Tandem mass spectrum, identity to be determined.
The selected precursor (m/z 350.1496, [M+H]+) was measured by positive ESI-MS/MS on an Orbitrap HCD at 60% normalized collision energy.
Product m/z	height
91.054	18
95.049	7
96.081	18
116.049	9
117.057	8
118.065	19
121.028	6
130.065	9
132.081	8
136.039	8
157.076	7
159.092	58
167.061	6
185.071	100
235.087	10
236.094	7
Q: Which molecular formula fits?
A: C20H19N3O3
Q: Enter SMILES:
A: CCOC(=O)c1cccc(NC(=O)c2cc(C)nn2-c2ccccc2)c1
Q: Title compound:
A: ETHYL 3-(3-METHYL-1-PHENYL-1H-PYRAZOLE-5-AMIDO)BENZOATE
